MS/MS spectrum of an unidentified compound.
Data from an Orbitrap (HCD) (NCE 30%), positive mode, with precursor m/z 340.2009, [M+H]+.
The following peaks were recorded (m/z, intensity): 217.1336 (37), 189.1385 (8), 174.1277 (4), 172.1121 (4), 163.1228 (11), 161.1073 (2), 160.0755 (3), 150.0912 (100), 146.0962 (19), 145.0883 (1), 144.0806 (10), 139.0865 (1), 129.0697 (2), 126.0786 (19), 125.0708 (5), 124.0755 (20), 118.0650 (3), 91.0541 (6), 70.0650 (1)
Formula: C20H25N3O2
Smiles: CCC(Cc1ccccc1)=NNC(=O)C(C)Nc1ccccc1OC
